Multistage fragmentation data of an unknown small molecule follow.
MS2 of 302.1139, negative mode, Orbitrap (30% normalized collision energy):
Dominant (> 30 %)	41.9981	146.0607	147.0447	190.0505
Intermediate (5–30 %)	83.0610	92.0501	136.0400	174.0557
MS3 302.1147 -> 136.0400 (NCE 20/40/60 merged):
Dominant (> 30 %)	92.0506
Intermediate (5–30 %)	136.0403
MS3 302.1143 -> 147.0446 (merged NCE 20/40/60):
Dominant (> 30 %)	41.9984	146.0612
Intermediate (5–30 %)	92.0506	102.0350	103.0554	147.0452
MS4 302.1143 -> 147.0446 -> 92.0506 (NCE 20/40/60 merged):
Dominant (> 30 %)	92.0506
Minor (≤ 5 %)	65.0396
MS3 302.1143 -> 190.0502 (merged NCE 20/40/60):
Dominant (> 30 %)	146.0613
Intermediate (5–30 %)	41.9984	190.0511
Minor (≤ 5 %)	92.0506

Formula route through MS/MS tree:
C15H16N3O4- -(C8H10N2O2)-> C7H6NO2-
C15H16N3O4- -(C6H9N3O2)-> C9H7O2-
C15H16N3O4- -(C5H8N2O)-> C10H8NO3-
Which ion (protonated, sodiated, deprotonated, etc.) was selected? [M-H]-
What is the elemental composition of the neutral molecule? C15H17N3O4
Predicted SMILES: CC(C)c1noc(CCC(=O)Nc2ccc(C(=O)O)cc2)n1
